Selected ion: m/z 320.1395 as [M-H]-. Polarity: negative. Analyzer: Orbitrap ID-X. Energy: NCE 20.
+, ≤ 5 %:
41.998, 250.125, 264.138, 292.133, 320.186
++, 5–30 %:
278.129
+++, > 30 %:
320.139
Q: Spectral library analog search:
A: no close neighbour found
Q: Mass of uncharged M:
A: 321.1477
Q: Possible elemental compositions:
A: C14H20ClN7 (-0.3 ppm), C19H19N3O2 (-3.0 ppm), C12H24FN5S2 (+3.3 ppm), C10H21FN7O2P (-3.3 ppm), C11H21ClFN7O (-3.9 ppm); 17 CHNOPSFCl formulas within 5 ppm
Q: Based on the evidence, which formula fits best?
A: C19H19N3O2
Q: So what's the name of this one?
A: N'-[(5-methyl-2-furyl)methylene]-2-propyl-4-quinolinecarbohydrazide
Q: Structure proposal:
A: CCCc1cc(C(=O)NN=Cc2ccc(C)o2)c2ccccc2n1
